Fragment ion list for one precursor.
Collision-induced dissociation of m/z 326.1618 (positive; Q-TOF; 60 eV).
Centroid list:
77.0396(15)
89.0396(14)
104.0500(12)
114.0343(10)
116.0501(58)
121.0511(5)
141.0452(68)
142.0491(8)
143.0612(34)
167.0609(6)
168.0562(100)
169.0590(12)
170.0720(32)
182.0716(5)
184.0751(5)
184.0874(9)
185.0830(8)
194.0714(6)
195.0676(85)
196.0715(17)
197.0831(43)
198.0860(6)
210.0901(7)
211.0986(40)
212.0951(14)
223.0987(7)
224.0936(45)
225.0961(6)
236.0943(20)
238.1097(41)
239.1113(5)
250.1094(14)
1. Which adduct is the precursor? [M+H]+
2. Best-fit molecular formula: C17H19N5O2
3. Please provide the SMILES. COCC1CN(c2ncnc3c2ncn3-c2ccccc2)CCO1
